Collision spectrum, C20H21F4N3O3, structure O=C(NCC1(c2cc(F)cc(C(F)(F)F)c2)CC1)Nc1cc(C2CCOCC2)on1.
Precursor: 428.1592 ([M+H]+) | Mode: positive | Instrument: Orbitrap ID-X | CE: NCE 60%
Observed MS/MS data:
55.0541:14 67.0541:11 79.0540:19 81.0697:17 83.0489:17 109.0646:12 147.0603:11 148.0681:48 169.0971:34 177.0322:100 177.0509:29 182.0337:26 189.0322:11 195.0763:52 197.0572:50 217.0636:18
